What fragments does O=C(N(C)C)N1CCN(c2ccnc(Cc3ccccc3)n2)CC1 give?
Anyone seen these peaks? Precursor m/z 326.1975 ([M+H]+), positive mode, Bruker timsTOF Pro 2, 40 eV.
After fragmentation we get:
m/e:
326.1988 281.1407 238.1347 212.1188 186.1066 185.1082 141.1029 72.0451
norm. int.:
0.425 1.000 0.134 0.503 0.084 0.367 0.556 0.259
ion:
[C18H24N5O+] [C16H17N4O+] [C15H16N3+] [C13H14N3+] - - [C7H13N2O+] [C3H6NO+]
